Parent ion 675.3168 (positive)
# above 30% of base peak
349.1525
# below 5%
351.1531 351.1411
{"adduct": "[2M+Na]+", "formula": "C19H22N2O3", "precursor_ion": "C38H44N4NaO6+", "instrument": "Bruker timsTOF Pro 2", "collision_energy": "60 eV", "ccs": "253.3"}
